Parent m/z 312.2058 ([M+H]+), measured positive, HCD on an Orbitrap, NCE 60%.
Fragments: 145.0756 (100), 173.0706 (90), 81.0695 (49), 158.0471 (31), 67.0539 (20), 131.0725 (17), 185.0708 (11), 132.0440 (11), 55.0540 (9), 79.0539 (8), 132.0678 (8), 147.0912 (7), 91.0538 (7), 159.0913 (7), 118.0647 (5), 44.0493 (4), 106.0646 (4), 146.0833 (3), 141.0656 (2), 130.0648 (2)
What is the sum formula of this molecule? C19H25N3O. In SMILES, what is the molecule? Cn1ccc2ccc(NC(=O)N3CC4CCCCCCC43)cc21.
